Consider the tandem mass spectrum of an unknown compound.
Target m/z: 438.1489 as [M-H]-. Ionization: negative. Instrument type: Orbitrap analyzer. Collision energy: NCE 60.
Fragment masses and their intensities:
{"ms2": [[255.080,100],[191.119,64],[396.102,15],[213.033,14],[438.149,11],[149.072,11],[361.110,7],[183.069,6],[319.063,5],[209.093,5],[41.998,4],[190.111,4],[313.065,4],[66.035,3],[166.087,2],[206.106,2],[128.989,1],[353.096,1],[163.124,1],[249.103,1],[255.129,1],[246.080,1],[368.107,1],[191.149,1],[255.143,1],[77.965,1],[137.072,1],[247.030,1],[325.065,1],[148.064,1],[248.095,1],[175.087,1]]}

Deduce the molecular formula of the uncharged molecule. C23H25N3O4S. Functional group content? lactam, aniline nitrogen, sulfonamide, benzene ring. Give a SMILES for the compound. O(c1ccccc1)c1ccc(NS(=O)(=O)c2cc3n(c2)CCCN(C(C)C)C3=O)cc1. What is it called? 1-OXO-N-(4-PHENOXYPHENYL)-2-(PROPAN-2-YL)-1H,2H,3H,4H,5H-PYRROLO[1,2-A][1,4]DIAZEPINE-8-SULFONAMIDE.
